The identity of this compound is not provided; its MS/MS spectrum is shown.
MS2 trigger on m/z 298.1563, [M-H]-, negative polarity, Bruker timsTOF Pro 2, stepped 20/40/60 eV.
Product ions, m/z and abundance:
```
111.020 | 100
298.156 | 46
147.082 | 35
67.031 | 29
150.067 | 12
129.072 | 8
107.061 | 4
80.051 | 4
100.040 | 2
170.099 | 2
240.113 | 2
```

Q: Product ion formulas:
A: 150.067 C7H8N3O-, 147.082 C10H11O-, 67.031 C3H3N2-
Q: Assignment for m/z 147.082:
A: C10H11O-
Q: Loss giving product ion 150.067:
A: C10H12O
Q: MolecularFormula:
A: C17H21N3O2
Q: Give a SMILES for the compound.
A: Cc1ccc(C)c(C2CN(C(=O)c3cc[nH]n3)C(C)CO2)c1
Q: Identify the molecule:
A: 2-(2,5-dimethylphenyl)-5-methyl-4-(1H-pyrazole-3-carbonyl)morpholine
